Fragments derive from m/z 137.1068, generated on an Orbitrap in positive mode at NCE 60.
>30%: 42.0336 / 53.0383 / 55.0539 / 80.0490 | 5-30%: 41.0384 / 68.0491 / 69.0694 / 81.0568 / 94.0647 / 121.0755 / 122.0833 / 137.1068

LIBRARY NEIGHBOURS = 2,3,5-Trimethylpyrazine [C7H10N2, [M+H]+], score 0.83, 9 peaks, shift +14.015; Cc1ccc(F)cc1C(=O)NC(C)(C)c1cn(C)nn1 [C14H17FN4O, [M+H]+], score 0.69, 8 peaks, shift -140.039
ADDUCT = [M+H]+
NEUTRAL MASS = 136.1000
CANDIDATE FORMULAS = C8H12N2 (-3.9 ppm)
FORMULA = C8H12N2
FRAGMENTS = 122.0833 C7H10N2+, 121.0755 C7H9N2+
RDBE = 4
NAME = 2,3,5,6-Tetramethylpyrazine
SMILES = Cc1nc(C)c(C)nc1C
